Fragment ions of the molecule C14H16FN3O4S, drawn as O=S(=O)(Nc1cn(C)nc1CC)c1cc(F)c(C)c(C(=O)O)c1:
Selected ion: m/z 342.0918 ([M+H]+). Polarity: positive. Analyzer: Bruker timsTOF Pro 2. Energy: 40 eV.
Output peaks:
strong (>30%): 124.0875 84.0683 110.0717 [C5H8N3+] 70.0525 125.0952
medium (5-30%): 69.0448 83.0604 [C4H7N2+] 93.0449 [C5H5N2+]
Ion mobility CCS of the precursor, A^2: 174.8
